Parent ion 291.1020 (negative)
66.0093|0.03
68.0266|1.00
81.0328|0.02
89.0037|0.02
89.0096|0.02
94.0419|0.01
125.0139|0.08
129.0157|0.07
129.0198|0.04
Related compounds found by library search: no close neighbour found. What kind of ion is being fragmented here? [M-H]-. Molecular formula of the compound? C14H17ClN4O. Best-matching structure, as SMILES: CC(Cc1ccc(Cl)cc1)NC(=O)C(C)n1cncn1. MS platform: Bruker timsTOF Pro 2. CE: 60 eV. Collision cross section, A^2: 168.7.
